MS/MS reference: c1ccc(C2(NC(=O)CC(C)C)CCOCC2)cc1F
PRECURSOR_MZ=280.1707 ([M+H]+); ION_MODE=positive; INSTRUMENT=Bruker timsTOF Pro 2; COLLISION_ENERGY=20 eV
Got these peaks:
MZ: 102.0914, int: 100.0, assignment: C5H12NO+ / MZ: 109.0454, int: 5.0, assignment: C7H6F+ / MZ: 123.0620, int: 7.3, assignment: C8H8F+ / MZ: 135.0606, int: 13.8, assignment: C9H8F+ / MZ: 149.0748, int: 5.3, assignment: C10H10F+ / MZ: 151.0563, int: 2.8, assignment: C9H8FO+ / MZ: 161.0768, int: 5.0, assignment: C11H10F+ / MZ: 179.0873, int: 49.1, assignment: C11H12FO+ / MZ: 181.0904, int: 2.6, assignment: C10H12FNO+ / MZ: 197.1177, int: 3.6
